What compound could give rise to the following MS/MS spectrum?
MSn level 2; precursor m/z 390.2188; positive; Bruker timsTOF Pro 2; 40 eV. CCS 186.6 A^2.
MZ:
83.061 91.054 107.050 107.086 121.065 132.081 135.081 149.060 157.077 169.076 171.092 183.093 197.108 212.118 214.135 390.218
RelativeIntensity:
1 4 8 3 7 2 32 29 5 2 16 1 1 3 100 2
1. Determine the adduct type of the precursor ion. [M+H]+
2. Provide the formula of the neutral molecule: C24H27N3O2
3. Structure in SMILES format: O(CC)c1ccccc1CCC(=O)N1CCN(c2cncc3ccccc23)CC1
4. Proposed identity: 3-(2-ethoxyphenyl)-1-[4-(isoquinolin-4-yl)piperazin-1-yl]propan-1-one
